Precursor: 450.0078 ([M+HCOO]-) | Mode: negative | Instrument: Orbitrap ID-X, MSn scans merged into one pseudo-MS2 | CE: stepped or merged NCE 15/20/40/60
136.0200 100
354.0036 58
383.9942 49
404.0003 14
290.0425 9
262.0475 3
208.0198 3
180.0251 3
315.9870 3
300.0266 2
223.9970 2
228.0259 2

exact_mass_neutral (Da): 405.0094. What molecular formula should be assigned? C16H8F5NO4S. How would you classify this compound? Organic oxygen compounds > Organooxygen compounds > Ethers. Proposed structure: N#Cc1cc(F)cc(Oc2ccc3c(c2C(F)F)C(O)C(F)(F)S3(=O)=O)c1. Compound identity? HIF-2alpha-IN-1.
